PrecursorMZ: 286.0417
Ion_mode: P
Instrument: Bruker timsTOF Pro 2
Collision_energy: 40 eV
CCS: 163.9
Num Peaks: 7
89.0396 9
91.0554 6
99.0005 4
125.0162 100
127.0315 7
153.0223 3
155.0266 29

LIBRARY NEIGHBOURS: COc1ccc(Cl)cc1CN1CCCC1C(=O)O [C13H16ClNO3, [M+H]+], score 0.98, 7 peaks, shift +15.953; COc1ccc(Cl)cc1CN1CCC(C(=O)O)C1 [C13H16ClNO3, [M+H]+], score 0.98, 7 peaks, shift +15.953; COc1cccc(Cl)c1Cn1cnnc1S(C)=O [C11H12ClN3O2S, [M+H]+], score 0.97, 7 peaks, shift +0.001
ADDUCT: [M+H]+
FORMULA: C11H12ClN3O2S
DIAGNOSTIC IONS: 91.0554 = benzyl/tropylium
SMILES: O=S(C)c1nncn1Cc1cc(Cl)ccc1OC
